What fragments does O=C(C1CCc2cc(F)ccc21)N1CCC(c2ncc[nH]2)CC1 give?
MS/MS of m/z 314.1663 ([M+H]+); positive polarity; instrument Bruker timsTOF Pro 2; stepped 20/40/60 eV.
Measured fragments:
	109.0453;0.11
	115.0547;0.23
	133.0452;0.12
	135.0610;1.00
	150.1031;0.09
	152.1189;0.44
	296.1560;0.12
	314.1673;0.84
Ion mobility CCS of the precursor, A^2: 169.5
